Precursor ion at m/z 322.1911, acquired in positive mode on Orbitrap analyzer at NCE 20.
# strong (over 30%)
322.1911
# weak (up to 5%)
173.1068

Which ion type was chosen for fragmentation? [M+H]+. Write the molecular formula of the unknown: C20H23N3O. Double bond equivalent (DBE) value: 11. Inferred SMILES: CCc1nc2cc(CNC(=O)Cc3ccccc3C)ccc2n1C. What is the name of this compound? N-[(2-ETHYL-1-METHYL-1H-1,3-BENZODIAZOL-5-YL)METHYL]-2-(2-METHYLPHENYL)ACETAMIDE.
